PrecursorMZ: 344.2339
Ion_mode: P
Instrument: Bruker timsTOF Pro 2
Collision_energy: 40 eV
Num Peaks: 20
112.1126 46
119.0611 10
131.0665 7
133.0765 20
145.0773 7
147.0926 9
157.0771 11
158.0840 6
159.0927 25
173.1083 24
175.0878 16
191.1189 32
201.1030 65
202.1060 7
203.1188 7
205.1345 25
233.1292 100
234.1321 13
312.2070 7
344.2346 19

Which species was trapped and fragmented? [M+H]+. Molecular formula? C20H29N3O2. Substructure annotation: amide, methoxy, piperidine, pyrazole. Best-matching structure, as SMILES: COCCn1nccc1C12CCC(C1)C2C(=O)N1CCC2(CC1)CC2.
